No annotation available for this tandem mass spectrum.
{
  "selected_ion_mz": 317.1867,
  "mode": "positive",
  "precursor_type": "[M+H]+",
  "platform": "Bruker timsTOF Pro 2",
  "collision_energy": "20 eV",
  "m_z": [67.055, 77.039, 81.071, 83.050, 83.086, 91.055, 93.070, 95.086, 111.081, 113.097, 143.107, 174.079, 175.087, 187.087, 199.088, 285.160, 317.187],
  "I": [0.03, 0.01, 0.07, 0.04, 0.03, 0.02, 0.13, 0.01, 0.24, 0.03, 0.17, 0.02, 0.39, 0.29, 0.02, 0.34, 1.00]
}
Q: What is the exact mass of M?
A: 316.1787
Q: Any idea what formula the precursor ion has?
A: C18H25N2O3+
Q: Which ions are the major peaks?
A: 285.160 C17H21N2O2+, 187.087 C11H11N2O+, 175.087 C10H11N2O+, 143.107 C8H15O2+, 111.081 C7H11O+, 93.070 C7H9+, 83.050 C5H7O+, 81.071 C6H9+
Q: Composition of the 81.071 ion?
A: C6H9+
Q: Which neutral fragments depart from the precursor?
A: CH4O (methanol) to 285.160
Q: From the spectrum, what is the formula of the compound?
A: C18H24N2O3
Q: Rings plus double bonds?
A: 8
Q: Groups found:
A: methoxy, aniline nitrogen, benzene ring
Q: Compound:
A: 2-cyclopropyl-N-[2-methoxy-1-(oxan-4-yl)ethyl]-1,3-benzoxazol-6-amine
Q: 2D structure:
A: COCC(Nc1ccc2nc(C3CC3)oc2c1)C1CCOCC1
